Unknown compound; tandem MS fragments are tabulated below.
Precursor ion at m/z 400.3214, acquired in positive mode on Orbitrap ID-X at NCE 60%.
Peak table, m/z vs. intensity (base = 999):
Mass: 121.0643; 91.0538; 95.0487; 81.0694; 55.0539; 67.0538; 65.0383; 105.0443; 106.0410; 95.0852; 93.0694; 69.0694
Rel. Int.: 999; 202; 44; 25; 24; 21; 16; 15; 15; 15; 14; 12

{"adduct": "[M+H]+", "formula": "C26H41NO2", "name": "(9Z,12Z)-N-(3-Methoxybenzyl)Octadeca-9,12-Dienamide", "smiles": "CCCCCC=CCC=CCCCCCCCC(=O)NCc1cccc(OC)c1"}
